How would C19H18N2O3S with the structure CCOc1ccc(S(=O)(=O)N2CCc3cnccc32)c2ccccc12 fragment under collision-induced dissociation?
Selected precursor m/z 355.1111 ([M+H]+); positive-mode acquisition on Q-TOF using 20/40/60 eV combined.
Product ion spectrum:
+++ over 30%: 119.0609, 355.1130 | ++ 5 to 30%: 93.0580, 115.0549, 131.0497, 143.0496, 159.0445, 171.0808, 187.0759 | + up to 5%: 92.0503, 103.0547
